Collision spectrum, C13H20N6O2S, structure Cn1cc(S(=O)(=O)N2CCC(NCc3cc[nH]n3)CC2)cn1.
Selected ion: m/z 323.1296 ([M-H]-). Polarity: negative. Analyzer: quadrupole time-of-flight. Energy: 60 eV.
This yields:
over 30% at m/z 81.046 [C4H5N2-] 145.007 [C4H5N2O2S-] 77.966 [NO2S-].
5 to 30% at m/z 80.038 [C4H4N2-] 179.130 [C9H15N4-] 160.020.
up to 5% at m/z 63.961 [O2S-] 95.059 132.058 [C4H10N3S-] 148.088 [C8H10N3-] 95.065 98.060 64.971 [HO2S-] 144.001 93.045 [C5H5N2-] 122.071 [C6H8N3-] 134.073 [C7H8N3-].
CCS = 166.6
